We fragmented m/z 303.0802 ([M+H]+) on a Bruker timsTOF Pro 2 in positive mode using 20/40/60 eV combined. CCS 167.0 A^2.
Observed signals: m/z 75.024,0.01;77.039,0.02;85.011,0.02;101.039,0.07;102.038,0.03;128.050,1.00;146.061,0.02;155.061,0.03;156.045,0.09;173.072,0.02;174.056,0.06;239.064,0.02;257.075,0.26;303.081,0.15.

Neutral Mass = 302.0725
Fragments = 257.075 C14H13N2OS+, 156.045 C10H6NO+, 155.061 C10H7N2+, 128.050 C9H6N+
Neutral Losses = CH2O2 (formic acid (or H2O + CO)) to 257.075
Formula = C15H14N2O3S
Smiles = O=C(NC1(C(=O)O)CCSC1)c1nccc2ccccc12
